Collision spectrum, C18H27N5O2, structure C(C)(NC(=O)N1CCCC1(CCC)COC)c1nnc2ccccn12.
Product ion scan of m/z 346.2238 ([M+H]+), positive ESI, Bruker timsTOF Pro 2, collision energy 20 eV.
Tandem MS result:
126.129 7
146.072 17
158.155 100
177.114 2
184.134 23
189.078 85
346.225 27
